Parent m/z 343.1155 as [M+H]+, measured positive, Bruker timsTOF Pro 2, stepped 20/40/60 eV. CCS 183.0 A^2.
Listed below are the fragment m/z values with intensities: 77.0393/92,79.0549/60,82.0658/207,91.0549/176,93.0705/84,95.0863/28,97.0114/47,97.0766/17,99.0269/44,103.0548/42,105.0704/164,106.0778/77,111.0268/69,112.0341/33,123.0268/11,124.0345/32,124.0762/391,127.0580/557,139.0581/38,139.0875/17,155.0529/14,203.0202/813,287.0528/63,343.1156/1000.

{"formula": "C15H22N2O3S2", "smiles": "Cc1noc(C)c1CCNS(=O)(=O)c1ccc(C(C)(C)C)s1", "name": "5-tert-butyl-N-[2-(3,5-dimethyl-1,2-oxazol-4-yl)ethyl]thiophene-2-sulfonamide"}
